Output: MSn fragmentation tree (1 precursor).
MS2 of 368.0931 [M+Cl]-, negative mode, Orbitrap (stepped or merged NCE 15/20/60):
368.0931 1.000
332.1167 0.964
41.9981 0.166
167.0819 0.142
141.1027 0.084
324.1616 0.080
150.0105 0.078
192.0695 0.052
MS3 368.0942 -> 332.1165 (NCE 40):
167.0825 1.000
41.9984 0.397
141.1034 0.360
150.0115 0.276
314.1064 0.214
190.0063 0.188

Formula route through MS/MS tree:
C17H20Cl2N3O2- -(ClH)-> C17H19ClN3O2-
Question: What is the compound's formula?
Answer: C17H20ClN3O2
Question: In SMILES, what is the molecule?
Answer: NC(=O)C1(NC(=O)Cn2ccc3ccc(Cl)cc32)CCCCC1
